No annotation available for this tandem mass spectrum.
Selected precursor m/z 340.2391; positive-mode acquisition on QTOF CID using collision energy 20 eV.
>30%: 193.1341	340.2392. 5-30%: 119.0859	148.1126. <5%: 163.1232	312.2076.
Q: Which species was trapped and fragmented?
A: [M+H]+
Q: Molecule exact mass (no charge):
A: 339.2311
Q: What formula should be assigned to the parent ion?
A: C21H30N3O+
Q: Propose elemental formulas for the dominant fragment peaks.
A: 312.2076 C19H26N3O+; 193.1341 C11H17N2O+; 163.1232 C10H15N2+; 148.1126 C10H14N+; 119.0859 C9H11+
Q: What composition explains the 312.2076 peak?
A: C19H26N3O+
Q: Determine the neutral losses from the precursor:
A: C2H4 (ethylene) to 312.2076
Q: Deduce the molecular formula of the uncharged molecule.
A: C21H29N3O
Q: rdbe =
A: 9
Q: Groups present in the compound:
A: tertiary amine; benzene ring; imidazole
Q: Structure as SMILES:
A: CCn1cnc2c1CCN(Cc1cc(C)ccc1C)C21CCOCC1
